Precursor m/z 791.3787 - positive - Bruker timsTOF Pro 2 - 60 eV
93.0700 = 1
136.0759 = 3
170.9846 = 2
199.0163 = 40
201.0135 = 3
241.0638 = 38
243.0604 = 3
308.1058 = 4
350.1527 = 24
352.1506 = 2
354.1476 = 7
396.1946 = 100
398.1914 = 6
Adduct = [2M+H]+
Formula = C21H30ClNO4
Groups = amide; benzene ring; pyrrolidine; aryl chloride
Smiles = CCCOc1c(Cl)cc(C(=O)N2CCC3(CC(OCC)C3)C2)cc1OCC
Name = 6-(3-chloro-5-ethoxy-4-propoxybenzoyl)-2-ethoxy-6-azaspiro[3.4]octane
